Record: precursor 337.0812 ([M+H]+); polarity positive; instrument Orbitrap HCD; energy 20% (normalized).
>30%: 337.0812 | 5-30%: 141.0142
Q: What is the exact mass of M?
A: 336.0744
Q: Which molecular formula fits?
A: C16H14F2N2O2S
Q: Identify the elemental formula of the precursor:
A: C16H15F2N2O2S+
Q: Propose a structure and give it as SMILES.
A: CC1(C)CC(=O)c2sc(NC(=O)c3c(F)cccc3F)nc2C1
